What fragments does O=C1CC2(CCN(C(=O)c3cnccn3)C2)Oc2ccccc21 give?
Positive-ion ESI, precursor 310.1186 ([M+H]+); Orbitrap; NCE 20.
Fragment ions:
mz,intensity
310.119,37
292.108,7
190.097,5
187.075,100
159.080,2
124.050,3
121.028,6
